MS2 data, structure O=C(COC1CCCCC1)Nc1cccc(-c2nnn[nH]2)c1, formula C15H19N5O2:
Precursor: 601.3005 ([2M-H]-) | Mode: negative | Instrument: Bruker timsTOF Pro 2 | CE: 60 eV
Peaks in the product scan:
Product m/z:
103.0432,104.0509,116.0507,133.0521,144.0452,146.0597,156.1037,161.0484,244.1351,257.1302,272.1416,300.1475
int:
6,29,4,2,31,3,2,17,20,4,100,19
assignment:
C7H5N-,C7H6N-,C8H6N-,-,C9H6NO-,C9H8NO-,C8H14NO2-,-,-,-,-,C15H18N5O2-
